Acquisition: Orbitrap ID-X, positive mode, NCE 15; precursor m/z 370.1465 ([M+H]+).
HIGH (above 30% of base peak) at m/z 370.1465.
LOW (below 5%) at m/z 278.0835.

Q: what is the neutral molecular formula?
C21H23NO3S
Propose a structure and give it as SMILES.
CCCN1CC(c2ccc(S(C)(=O)=O)cc2)=C(c2ccc(C)cc2)C1=O
Identified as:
Imrecoxib
